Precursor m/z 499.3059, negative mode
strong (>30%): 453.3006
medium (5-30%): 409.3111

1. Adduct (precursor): [M+HCOO]-
2. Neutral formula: C29H42O4
3. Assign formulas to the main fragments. 453.3006 C29H41O4-, 409.3111 C28H41O2-
4. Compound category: Steroids and steroid derivatives
5. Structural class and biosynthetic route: Terpenoids > Steroids
6. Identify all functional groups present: carboxylic acid; ketone; steroid-type tetracycle
7. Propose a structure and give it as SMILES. C=C(CCC(C)C1CCC2C3=C(C(=O)CC21C)C1(C)CCC(=O)C(C)C1CC3)C(C)C(=O)O
8. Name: Antcin A
9. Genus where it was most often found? Taiwanofungus
10. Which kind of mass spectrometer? Orbitrap ID-X
11. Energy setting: NCE 15%
